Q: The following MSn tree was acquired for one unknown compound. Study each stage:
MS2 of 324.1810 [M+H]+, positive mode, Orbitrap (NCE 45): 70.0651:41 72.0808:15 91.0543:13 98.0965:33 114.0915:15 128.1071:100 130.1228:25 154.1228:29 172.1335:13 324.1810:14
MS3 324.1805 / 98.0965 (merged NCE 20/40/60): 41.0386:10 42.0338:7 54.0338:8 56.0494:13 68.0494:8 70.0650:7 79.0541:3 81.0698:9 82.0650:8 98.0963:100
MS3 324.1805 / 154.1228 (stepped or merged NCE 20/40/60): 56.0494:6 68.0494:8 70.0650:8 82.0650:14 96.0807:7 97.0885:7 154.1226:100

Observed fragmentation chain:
C17H26NO5+, minus C11H14O5 gives C6H12N+
C17H26NO5+, minus C8H10O4 gives C9H16NO+
State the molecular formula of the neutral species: C17H25NO5
Report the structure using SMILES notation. COC(=O)c1ccc(OCC(O)CN2CC(C)OC(C)C2)cc1
